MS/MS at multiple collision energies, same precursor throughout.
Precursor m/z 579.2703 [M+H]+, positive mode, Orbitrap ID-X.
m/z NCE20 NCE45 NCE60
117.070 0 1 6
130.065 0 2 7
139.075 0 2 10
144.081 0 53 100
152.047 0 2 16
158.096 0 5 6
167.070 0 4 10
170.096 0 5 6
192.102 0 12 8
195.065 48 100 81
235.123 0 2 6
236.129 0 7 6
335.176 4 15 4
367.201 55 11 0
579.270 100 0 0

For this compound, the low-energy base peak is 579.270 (C32H39N2O8+) and the high-energy base peak is 144.081 (C10H10N+).
Question: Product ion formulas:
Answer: 367.201 C22H27N2O3+, 335.176 C21H23N2O2+, 195.065 C10H11O4+, 192.102 C11H14NO2+, 167.070 C9H11O3+, 152.047 C8H8O3+, 144.081 C10H10N+, 139.075 C8H11O2+
Question: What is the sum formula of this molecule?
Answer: C32H38N2O8
Question: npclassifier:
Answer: Alkaloids; Tryptophan alkaloids; Yohimbine-like alkaloids
Question: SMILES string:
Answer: COC(=O)C1C2CC3c4[nH]c5ccccc5c4CCN3CC2CC(OC(=O)c2cc(OC)c(OC)c(OC)c2)C1OC
Question: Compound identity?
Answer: Deserpidine
